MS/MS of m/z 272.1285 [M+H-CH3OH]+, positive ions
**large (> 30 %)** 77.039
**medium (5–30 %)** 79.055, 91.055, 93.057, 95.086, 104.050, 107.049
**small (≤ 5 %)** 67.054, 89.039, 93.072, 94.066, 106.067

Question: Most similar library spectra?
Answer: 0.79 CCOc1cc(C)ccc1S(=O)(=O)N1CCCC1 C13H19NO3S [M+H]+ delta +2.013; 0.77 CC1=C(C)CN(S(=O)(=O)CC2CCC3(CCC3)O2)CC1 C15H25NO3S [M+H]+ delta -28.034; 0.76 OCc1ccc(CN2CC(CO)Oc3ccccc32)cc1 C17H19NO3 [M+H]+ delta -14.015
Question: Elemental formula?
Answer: C17H21NO4
Question: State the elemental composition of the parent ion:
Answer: C16H18NO3+
Question: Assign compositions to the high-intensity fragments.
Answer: 91.055 C7H7+, 79.055 C6H7+, 77.039 C6H5+
Question: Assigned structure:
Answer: C(=O)(CC1=CCCCC1)Nc1cc(COC)cc(C(=O)O)c1
Question: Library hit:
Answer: 3-[2-(cyclohex-1-en-1-yl)acetamido]-5-(methoxymethyl)benzoic acid
Question: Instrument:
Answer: Bruker timsTOF Pro 2
Question: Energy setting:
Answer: 60 eV
Question: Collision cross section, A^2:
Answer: 182.1
